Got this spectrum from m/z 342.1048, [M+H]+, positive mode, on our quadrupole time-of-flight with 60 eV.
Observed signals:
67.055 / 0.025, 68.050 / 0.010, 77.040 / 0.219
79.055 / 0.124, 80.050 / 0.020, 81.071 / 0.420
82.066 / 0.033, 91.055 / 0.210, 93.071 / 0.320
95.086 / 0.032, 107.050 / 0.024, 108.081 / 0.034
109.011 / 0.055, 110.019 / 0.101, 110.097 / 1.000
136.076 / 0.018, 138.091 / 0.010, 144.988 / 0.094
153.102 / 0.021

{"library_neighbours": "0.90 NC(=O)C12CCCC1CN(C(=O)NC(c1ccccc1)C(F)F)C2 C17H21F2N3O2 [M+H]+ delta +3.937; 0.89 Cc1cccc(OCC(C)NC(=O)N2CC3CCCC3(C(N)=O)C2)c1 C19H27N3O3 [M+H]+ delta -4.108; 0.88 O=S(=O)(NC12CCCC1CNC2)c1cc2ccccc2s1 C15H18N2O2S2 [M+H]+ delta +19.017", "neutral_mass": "341.0965", "candidate_formulas": "C14H25Cl2NO2S (-2.3 ppm), C15H20ClN3O2S (+3.1 ppm), C24H11N3 (+6.5 ppm), C11H18F2N3O5P (+6.8 ppm), C12H20FNO7S (+9.0 ppm); 78 CHNOPSFCl formulas within 10 ppm", "formula": "C15H20ClN3O2S", "precursor_ion": "C15H21ClN3O2S+", "smiles": "NC(=O)C12CCCC1CN(C(=O)NCCc1ccc(Cl)s1)C2"}
